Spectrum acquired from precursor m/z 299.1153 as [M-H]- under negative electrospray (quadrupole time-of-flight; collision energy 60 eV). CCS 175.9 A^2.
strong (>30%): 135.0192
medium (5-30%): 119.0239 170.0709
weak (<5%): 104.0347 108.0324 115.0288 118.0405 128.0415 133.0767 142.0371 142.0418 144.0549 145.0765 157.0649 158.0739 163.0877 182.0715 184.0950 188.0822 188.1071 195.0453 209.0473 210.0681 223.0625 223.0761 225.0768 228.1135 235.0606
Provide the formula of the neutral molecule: C15H16N4O3. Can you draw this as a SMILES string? O=C(Nc1ncccc1O)c1ccc(N2CCOCC2)nc1.
